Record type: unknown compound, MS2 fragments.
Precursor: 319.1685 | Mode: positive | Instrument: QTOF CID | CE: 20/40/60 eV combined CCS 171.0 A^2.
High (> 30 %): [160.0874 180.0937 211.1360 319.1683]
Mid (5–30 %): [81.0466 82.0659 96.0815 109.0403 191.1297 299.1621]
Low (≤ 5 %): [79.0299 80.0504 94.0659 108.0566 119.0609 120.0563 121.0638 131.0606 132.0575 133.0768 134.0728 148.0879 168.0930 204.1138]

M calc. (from [M+H]+): 319.1685 - 1.0073 = 318.1612 Da
Formula: C15H19FN6O, +2.5 ppm, RDBE 9 (one of 33 candidates at 10 ppm).
With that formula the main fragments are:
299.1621 C15H19N6O+, loss of hydrogen fluoride (FH)
211.1360 C10H16FN4+, loss of C5H4N2O
191.1297 C10H15N4+, loss of C5H5FN2O
180.0937 C9H11FN3+, loss of C6H9N3O
160.0874 C9H10N3+, loss of C6H10FN3O
109.0403 C5H5N2O+, loss of C10H15FN4
96.0815 C6H10N+, loss of C9H10FN5O
82.0659 C5H8N+, loss of C10H12FN5O
Best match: N-{[(2S,4S)-4-fluoro-1-(pyrimidin-4-yl)pyrrolidin-2-yl]methyl}-N-methyl-2-(1H-pyrazol-5-yl)acetamide (C15H19FN6O), SMILES CN(CC1CC(F)CN1c1ccncn1)C(=O)Cc1ccn[nH]1
Stereoisomers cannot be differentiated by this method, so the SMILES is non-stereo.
